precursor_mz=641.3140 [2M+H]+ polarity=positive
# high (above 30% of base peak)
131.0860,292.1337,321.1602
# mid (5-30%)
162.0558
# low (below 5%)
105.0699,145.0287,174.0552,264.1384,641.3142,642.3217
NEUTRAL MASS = 320.1525
FORMULA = C20H20N2O2
PRECURSOR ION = C40H41N4O4+
SMILES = O=C1NCC(C(=O)N2CCCc3ccccc3C2)c2ccccc21
INSTRUMENT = Bruker timsTOF Pro 2
COLLISION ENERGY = stepped 20/40/60 eV
CCS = 243.3
